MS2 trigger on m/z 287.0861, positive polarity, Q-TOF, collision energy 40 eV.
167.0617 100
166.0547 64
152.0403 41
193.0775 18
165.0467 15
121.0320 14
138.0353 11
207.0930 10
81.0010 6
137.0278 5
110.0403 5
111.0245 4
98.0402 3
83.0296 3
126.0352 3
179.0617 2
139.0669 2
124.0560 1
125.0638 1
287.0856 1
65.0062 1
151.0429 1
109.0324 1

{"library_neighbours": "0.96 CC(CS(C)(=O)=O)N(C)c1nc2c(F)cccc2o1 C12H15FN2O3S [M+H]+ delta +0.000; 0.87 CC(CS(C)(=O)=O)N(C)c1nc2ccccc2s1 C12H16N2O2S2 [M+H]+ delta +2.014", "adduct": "[M+H]+", "neutral_mass": "286.0787", "formula": "C12H15FN2O3S", "precursor_ion": "C12H16FN2O3S+", "fragments": "193.0775 C10H10FN2O+, 167.0617 C8H8FN2O+, 165.0467 C8H6FN2O+, 138.0353 C7H5FNO+, 121.0320 C4H9O2S+", "smiles": "CC(CS(C)(=O)=O)N(C)c1nc2ccc(F)cc2o1"}
